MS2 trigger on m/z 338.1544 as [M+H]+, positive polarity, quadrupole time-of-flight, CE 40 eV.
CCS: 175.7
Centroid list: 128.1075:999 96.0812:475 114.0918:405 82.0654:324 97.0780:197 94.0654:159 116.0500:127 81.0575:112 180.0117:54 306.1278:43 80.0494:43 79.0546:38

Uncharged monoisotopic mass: 337.1460
What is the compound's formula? C16H23N3O3S
What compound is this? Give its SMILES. COC1CC(CN(C)S(=O)(=O)c2cc(C#N)ccc2C)N(C)C1
